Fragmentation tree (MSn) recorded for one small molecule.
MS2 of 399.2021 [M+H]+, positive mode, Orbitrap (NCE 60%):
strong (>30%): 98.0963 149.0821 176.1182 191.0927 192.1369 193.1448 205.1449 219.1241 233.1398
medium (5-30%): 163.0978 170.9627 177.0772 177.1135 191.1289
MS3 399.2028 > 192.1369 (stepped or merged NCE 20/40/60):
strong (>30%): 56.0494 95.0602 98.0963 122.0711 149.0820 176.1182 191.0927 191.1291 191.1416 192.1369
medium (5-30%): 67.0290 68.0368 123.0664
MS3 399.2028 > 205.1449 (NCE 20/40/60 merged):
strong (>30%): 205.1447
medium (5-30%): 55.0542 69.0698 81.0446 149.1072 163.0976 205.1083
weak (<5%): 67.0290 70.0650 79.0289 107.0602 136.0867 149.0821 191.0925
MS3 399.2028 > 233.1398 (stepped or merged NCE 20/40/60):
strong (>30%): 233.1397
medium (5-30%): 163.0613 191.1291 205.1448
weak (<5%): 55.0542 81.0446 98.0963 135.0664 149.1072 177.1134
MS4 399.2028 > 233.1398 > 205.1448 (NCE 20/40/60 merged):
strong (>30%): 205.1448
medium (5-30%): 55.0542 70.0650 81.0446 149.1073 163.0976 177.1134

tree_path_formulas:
C21H27N4O4+ -(C11H11O4)-> C10H16N4+
C21H27N4O4+ -(C10H10O4)-> C11H17N4+
C21H27N4O4+ -(C9H10O3)-> C12H17N4O+ -(CO)-> C11H17N4+
{"formula": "C21H26N4O4", "smiles": "COc1cc(C(C)=O)ccc1OCC(=O)Nc1cc(N2CCC(C)CC2)ncn1"}
